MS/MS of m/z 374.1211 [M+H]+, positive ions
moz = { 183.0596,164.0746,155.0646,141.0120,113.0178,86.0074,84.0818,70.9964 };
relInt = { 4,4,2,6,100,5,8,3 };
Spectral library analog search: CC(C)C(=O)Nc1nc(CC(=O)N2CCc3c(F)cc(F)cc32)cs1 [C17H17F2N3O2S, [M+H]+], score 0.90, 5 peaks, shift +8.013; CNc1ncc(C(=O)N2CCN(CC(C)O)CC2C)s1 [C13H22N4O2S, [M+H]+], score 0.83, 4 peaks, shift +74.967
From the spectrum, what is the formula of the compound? C15H23N3O4S2
Label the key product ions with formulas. 183.0596 C8H11N2OS+, 164.0746 C6H14NO2S+, 141.0120 C5H5N2OS+, 113.0178 C4H5N2S+, 86.0074 C3H4NS+, 84.0818 C5H10N+, 70.9964 C3H3S+
Best-matching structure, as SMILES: CCN(C(=O)Cc1csc(NC(=O)C(C)C)n1)C1CCS(=O)(=O)C1
Instrument: Bruker timsTOF Pro 2
Which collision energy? 60 eV
Collision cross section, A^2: 181.9
